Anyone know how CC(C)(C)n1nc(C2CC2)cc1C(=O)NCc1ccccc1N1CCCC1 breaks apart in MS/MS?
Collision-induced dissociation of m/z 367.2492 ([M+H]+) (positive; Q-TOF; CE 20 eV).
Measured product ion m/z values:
(160.113, 100) [C11H14N+] (367.249, 62) [C22H31N4O+] (148.113, 12) [C10H14N+] (164.083, 10) [C8H10N3O+] (220.145, 5) [C12H18N3O+] (191.118, 2) [C11H15N2O+]
